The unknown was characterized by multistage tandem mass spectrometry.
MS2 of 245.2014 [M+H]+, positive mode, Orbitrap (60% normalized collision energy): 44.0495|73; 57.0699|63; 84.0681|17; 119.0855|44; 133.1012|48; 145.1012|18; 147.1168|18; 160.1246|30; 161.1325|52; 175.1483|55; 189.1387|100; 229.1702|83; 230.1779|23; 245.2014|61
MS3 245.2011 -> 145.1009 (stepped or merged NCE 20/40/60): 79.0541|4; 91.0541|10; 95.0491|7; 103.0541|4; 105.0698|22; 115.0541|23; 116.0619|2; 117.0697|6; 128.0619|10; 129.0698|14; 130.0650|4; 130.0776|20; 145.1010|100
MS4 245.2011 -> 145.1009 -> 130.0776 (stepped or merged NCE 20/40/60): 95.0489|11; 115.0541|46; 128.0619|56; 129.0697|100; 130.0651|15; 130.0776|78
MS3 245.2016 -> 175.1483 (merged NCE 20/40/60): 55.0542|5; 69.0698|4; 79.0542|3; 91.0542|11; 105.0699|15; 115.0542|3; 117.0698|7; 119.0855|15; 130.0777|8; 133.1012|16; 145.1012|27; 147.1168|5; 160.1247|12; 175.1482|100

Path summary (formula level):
C16H25N2+ -(C5H12N2)-> C11H13+ -(CH3)-> C10H10+
C16H25N2+ -(C3H6N2)-> C13H19+
FORMULA: C16H24N2
SMILES: Cc1cc(C(C)(C)C)cc(C)c1CC1=NCCN1
NAME: xylometazoline
